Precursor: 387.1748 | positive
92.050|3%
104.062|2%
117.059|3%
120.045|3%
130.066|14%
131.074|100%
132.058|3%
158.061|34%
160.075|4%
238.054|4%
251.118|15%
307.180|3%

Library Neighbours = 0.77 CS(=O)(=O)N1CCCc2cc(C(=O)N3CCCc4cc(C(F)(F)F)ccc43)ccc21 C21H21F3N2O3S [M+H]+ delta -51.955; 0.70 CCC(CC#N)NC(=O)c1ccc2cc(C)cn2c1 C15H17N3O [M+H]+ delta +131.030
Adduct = [M+H]+
Candidate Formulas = C29H22O (+1.2 ppm), C21H26N2O3S (+2.9 ppm), C17H26N2O8 (-3.6 ppm), C13H23ClN10O2 (-4.9 ppm), C14H26F3N4O3P (-5.0 ppm); 97 CHNOPSFCl formulas within 10 ppm
Formula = C21H26N2O3S
Smiles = CCCCN(C(=O)c1ccc2c(c1)CCCN2S(C)(=O)=O)c1ccccc1
Instrument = Bruker timsTOF Pro 2
Collision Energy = 60 eV
Ccs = 195.8
